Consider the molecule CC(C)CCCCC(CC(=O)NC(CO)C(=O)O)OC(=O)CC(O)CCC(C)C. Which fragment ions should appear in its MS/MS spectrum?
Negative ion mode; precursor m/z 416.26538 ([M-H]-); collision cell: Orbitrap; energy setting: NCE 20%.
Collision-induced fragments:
small, up to 5%: 274.16473 [C13H24NO5-]
medium, 5 to 30%: 159.10261 [C8H15O3-] / 226.14404 [C12H20NO3-] / 242.13879 [C12H20NO4-] / 416.26288 [C21H38NO7-]
large, over 30%: 256.15414 [C13H22NO4-]
